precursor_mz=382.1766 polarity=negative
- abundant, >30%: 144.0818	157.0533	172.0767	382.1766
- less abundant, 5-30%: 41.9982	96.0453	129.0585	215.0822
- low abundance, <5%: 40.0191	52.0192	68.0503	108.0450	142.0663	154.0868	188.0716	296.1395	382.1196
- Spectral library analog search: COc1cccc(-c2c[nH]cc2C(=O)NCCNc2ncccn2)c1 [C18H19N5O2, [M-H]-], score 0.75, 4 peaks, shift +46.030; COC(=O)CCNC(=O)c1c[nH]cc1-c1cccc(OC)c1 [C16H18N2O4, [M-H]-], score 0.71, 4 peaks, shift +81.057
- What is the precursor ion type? [M+HCOO]-
- Provide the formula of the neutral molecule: C20H23N3O2
- Annotated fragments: 215.0822 C12H11N2O2-, 172.0767 C11H10NO-, 157.0533 C10H7NO-, 144.0818 C10H10N-, 129.0585 C9H7N-
- Neutral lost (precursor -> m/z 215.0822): C9H13NO2
- Identify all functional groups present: amide; nitrile; benzene ring
- Structure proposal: CN(CCCc1cc(-c2ccccc2)no1)C(=O)C1(C#N)CCCC1
- MS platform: Orbitrap ID-X, MSn scans merged into one pseudo-MS2
- CE: NCE 20/40/45/60 merged
